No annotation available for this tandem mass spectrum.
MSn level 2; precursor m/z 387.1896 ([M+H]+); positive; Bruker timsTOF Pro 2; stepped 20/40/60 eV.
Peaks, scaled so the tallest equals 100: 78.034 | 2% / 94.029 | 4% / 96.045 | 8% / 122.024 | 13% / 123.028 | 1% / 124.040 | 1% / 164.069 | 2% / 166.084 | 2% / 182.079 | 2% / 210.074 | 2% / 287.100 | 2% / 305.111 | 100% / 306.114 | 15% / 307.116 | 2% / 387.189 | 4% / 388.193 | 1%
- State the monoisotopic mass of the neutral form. 386.1817
- Formula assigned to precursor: C19H26F3N2O3+
- Fragment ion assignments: 305.111 C13H16F3N2O3+
- Which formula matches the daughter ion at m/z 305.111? C13H16F3N2O3+
- The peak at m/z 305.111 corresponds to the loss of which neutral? C6H10
- Top-ranked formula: C19H25F3N2O3
- Rings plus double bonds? 7
- Which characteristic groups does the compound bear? amide, alcohol, pyridine, trifluoromethyl
- Elucidated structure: O=C(c1ccnc(OC2CCCCC2)c1)N1CCCC(O)(C(F)(F)F)CC1
